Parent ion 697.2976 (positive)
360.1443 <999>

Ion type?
[2M+Na]+
What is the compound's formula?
C18H19N5O2
Peak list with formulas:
360.1443 C18H19N5NaO2+
MS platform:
Bruker timsTOF Pro 2
Energy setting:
60 eV
Collision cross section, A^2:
283.9
